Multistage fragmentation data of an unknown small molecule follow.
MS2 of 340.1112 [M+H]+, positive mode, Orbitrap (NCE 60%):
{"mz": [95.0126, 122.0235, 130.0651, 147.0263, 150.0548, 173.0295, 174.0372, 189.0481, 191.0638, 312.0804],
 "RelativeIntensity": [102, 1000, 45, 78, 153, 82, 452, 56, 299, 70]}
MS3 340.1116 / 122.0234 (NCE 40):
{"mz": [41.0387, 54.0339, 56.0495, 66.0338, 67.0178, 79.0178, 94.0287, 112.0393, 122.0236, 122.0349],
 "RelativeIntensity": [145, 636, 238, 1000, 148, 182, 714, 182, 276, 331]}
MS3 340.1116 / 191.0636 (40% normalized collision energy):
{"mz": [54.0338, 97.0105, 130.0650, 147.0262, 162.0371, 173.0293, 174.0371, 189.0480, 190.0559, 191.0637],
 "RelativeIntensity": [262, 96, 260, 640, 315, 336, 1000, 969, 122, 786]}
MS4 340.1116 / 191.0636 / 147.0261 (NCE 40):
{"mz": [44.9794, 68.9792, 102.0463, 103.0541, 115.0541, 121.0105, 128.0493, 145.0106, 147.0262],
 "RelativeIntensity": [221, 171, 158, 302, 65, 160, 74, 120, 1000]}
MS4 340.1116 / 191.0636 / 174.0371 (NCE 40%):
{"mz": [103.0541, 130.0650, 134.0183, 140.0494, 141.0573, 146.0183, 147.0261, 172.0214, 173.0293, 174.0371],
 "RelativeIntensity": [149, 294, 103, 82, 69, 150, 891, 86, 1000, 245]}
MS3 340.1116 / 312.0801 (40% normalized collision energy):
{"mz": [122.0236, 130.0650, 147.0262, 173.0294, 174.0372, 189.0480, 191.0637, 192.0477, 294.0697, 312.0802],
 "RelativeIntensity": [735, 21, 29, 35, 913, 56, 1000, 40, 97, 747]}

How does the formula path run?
C18H18N3O2S+, minus C12H14N2S gives C6H4NO2+
C18H18N3O2S+, minus C8H7NO2 gives C10H11N2S+, minus CH4N2 gives C9H7S+
C18H18N3O2S+, minus C8H7NO2 gives C10H11N2S+, minus H3N gives C10H8NS+
C18H18N3O2S+, minus C2H4 gives C16H14N3O2S+
Q: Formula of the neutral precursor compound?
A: C18H17N3O2S
Q: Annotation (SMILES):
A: c1cc(OCC)ncc1C(=O)NCc1cncc(-c2cccs2)c1
